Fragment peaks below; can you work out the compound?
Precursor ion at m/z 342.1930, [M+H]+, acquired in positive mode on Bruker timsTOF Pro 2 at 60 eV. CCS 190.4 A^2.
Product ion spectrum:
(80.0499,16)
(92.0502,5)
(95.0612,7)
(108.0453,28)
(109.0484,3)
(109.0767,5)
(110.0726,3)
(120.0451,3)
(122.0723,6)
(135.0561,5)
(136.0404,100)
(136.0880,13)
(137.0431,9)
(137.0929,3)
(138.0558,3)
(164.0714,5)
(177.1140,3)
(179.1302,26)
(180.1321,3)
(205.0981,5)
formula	C18H23N5O2
groups	amide, aniline nitrogen, pyridine, piperazine, pyrimidine
smiles	CCOc1nc(C)ccc1C(=O)N1CCN(c2ccnc(C)n2)CC1
